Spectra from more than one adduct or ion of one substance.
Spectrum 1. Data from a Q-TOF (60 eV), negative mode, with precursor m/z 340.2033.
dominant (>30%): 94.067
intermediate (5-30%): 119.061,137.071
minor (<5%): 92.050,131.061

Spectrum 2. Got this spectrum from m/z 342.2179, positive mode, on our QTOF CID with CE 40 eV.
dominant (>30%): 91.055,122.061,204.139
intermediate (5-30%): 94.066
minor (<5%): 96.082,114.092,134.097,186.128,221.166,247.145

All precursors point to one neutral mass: 341.2106 from 340.2033 as [M-H]-, 341.2106 from 342.2179 as [M+H]+.
formula	C20H27N3O2
fragments	from the [M-H]- precursor, 137.071 C7H9N2O-; 119.061 C7H7N2-; 94.067 C6H8N-
smiles	C1CN(Cc2ccccc2)CC(NC(=O)c2[nH]c(C)cc2C)C1CO
